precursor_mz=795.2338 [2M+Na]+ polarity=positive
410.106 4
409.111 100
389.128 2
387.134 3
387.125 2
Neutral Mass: 386.1213
Formula: C19H19FN4O2S
Instrument: Bruker timsTOF Pro 2
Collision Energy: 40 eV
Ccs: 254.4
